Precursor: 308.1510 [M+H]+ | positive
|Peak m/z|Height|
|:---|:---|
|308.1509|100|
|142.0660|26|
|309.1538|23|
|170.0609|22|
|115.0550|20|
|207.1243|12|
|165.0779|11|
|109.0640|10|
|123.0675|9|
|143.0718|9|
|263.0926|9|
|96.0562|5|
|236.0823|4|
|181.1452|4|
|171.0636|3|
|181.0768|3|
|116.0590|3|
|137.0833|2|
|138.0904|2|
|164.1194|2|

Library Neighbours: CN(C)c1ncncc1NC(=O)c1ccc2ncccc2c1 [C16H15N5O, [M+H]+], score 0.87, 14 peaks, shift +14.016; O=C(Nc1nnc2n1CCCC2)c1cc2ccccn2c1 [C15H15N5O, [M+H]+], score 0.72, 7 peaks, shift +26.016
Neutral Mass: 307.1433
Candidate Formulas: C17H17N5O (+1.3 ppm), C9H18F5N5O (+1.9 ppm), C15H22N3O2P (-4.0 ppm), C14H23F2NO2S (+6.4 ppm), C14H21N5OS (-9.6 ppm); 25 CHNOPSFCl formulas within 10 ppm
Formula: C17H17N5O
Fragments: 263.0926 C15H11N4O+, 170.0609 C11H8NO+, 165.0779 C7H9N4O+, 142.0660 C10H8N+, 123.0675 C5H7N4+
Neutral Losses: C2H7N (dimethylamine or ethylamine) to 263.0926
Rdbe: 12
Name: N-[4-(dimethylamino)pyrimidin-5-yl]-4-methylquinoline-6-carboxamide
Smiles: n1cncc(NC(=O)c2ccc3nccc(C)c3c2)c1N(C)C
Instrument: Bruker timsTOF Pro 2
Collision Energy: 20/40/60 eV combined
Ccs: 179.4
